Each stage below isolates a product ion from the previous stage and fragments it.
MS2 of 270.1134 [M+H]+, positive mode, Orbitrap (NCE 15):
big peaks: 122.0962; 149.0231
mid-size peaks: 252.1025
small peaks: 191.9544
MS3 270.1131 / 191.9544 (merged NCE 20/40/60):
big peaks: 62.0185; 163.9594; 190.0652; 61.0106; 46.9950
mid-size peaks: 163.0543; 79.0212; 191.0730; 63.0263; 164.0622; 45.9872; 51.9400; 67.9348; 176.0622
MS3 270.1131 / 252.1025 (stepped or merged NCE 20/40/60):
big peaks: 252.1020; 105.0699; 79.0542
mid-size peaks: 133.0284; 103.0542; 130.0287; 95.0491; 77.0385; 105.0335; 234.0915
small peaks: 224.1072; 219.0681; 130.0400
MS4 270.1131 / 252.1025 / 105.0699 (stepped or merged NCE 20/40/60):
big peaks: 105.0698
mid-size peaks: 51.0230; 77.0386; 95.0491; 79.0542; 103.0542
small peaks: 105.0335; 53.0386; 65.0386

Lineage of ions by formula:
C16H16NO3+, minus H2O gives C16H14NO2+, minus C8H5NO2 gives C8H9+
What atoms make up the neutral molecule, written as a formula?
C16H15NO3
Which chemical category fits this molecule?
Benzenoids > Benzene and substituted derivatives > Anilides
Identity:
Ftaxilide
In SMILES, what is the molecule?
Cc1cccc(C)c1NC(=O)c1ccccc1C(=O)O
